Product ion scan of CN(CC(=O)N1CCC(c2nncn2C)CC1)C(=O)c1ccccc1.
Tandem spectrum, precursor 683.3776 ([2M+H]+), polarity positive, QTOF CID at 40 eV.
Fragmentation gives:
big peaks (30-100%): [167.1293 176.0709 342.1911]
mid-size peaks (5-30%): [148.0760]
